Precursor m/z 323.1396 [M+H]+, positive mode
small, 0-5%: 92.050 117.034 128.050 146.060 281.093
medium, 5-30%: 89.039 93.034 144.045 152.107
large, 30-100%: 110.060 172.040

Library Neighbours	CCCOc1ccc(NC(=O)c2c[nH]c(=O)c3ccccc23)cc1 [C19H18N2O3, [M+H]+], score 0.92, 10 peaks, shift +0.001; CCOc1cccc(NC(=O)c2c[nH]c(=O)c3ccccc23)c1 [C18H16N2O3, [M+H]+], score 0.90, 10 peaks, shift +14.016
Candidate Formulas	C16H19FN2O4 (-1.7 ppm), C19H18N2O3 (+1.8 ppm), C14H24FO5P (-6.9 ppm); 47 CHNOPSFCl formulas within 10 ppm
Formula	C19H18N2O3
Precursor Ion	C19H19N2O3+
Fragments	172.040 C10H6NO2+, 152.107 C9H14NO+, 144.045 C9H6NO+, 110.060 C6H8NO+, 93.034 C6H5O+
Smiles	CCCOc1cccc(NC(=O)c2c[nH]c(=O)c3ccccc23)c1
Instrument	Bruker timsTOF Pro 2
Collision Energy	40 eV
Ccs	182.6
